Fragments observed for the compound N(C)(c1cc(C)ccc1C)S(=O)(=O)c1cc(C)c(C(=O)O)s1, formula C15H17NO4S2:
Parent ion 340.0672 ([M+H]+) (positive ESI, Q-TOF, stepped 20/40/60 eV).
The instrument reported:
strong (>30%): 135.1044 [C9H13N+] 120.0807 [C8H10N+]
medium (5-30%): 134.0952 [C9H12N+] 134.0988
weak (<5%): 119.0700 91.0528 [C7H7+] 130.0677 80.0495
